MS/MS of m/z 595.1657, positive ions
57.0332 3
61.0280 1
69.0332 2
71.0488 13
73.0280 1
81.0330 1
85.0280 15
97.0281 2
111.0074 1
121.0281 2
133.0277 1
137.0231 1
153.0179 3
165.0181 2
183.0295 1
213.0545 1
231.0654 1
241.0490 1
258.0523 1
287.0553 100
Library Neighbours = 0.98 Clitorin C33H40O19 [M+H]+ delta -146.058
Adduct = [M+H]+
Formula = C27H30O15
Diagnostic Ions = 153.0179 = flavonoid A-ring RDA ion (1,3A+)
Np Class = Shikimates and Phenylpropanoids > Flavonoids
Smiles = CC1OC(OCC2OC(Oc3c(-c4ccc(O)cc4)oc4cc(O)cc(O)c4c3=O)C(O)C(O)C2O)C(O)C(O)C1O
Reported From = Ginkgo biloba, Camellia sinensis, among others
Instrument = Orbitrap ID-X
Collision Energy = 60% (normalized)
